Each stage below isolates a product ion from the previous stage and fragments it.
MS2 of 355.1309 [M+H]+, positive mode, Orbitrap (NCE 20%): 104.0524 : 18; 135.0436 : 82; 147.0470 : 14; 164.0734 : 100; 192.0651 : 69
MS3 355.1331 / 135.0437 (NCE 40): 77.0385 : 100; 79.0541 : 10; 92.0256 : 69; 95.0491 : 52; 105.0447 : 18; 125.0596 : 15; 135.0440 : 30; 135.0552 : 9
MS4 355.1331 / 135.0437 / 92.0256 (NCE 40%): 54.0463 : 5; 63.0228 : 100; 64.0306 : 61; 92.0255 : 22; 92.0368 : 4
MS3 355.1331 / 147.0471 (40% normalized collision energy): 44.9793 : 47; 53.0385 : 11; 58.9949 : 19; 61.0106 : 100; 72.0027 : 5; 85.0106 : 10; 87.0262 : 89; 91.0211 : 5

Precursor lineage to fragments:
C16H23N2O5S+, minus C8H16N2O3S gives C8H7O2+, minus C2H3O gives C6H4O+
C16H23N2O5S+, minus C10H12N2O3 gives C6H11O2S+
{"formula": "C16H22N2O5S", "smiles": "COC(=O)C(CCSC)NC(=O)CNC(=O)c1ccc(OC)cc1", "name": "methyl N-((4-methoxyphenyl)carbonyl)glycylmethioninate"}
